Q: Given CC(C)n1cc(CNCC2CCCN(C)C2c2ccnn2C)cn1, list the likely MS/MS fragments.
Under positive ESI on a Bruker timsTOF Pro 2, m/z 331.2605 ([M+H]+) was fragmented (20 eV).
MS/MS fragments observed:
81.0450	8	C4H5N2+
123.0920	100	C7H11N2+
149.1082	5	C9H13N2+
152.1188	21	C8H14N3+
180.1499	59	C10H18N3+
192.1502	4	C11H18N3+
302.2351	4	C17H28N5+
331.2619	16	C18H31N6+
CCS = 184.5
